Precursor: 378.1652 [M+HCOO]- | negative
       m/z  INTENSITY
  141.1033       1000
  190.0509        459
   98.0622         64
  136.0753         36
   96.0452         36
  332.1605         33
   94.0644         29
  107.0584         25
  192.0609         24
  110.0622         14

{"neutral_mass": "333.1689", "candidate_formulas": "C13H27F3NO3P (-3.2 ppm), C17H23N3O4 (-5.6 ppm), C8H19F4N9O (+6.4 ppm); 34 CHNOPSFCl formulas within 10 ppm", "formula": "C17H23N3O4", "smiles": "CC1CCC(C(N)=O)CN1C(=O)C1CC(=O)N(Cc2ccco2)C1", "instrument": "Bruker timsTOF Pro 2", "collision_energy": "40 eV", "ccs": "190.2"}
